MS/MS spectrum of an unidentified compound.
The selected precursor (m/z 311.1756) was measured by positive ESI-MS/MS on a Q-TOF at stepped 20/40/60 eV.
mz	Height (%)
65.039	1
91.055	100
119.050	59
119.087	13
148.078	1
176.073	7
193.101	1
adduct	[M+H]+
diagnostic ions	91.055 = benzyl/tropylium
formula	C19H22N2O2
rdbe	10
smiles	CCC(NC(=O)CNC(=O)c1ccccc1C)c1ccccc1
